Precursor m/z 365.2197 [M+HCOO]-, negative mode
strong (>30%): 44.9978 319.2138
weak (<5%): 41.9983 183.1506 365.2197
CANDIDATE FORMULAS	C17H28N4O2 (+0.8 ppm), C10H28N10S (-1.3 ppm), C14H29FN4O3 (-2.7 ppm), C15H33N2O3P (-4.3 ppm); 7 CHNOPSFCl formulas within 5 ppm
FORMULA	C17H28N4O2
FRAGMENTS	319.2138 C17H27N4O2-; 183.1506 C10H19N2O-
NEUTRAL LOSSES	CH2O2 (formic acid from the adduct) to 319.2138
SMILES	c1(C)[nH]nc(C)c1CC(=O)N1CCC(C(=O)NCC(C)C)CC1
INSTRUMENT	Orbitrap ID-X
COLLISION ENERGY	merged NCE 15/20/60
